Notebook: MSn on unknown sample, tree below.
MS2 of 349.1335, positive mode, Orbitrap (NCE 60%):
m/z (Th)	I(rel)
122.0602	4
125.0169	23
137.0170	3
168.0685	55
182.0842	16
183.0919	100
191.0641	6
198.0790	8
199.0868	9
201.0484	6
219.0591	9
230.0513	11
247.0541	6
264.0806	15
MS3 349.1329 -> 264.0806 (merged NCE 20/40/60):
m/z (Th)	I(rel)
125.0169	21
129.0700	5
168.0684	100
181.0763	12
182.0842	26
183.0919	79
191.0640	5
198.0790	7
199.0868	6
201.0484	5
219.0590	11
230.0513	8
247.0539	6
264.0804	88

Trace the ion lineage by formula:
C16H21N4O3S+ -(C4H7NO)-> C12H14N3O2S+
{"adduct": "[M+H]+", "formula": "C16H20N4O3S", "smiles": "Cc1cccc(Nc2ccncc2S(=O)(=O)NC(=O)NC(C)C)c1", "name": "Torasemide"}
